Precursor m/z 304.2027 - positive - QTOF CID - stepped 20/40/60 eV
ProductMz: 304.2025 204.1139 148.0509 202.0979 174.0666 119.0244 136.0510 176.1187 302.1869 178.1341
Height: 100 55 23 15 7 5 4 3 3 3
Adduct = [M+H]+
Neutral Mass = 303.1947
Formula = C17H25N3O2
Fragments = 204.1139 C11H14N3O+; 202.0979 C11H12N3O+; 148.0509 C7H6N3O+
Smiles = CCC1OCCC1C(=O)Nc1ccc(N2CCCCC2)nc1
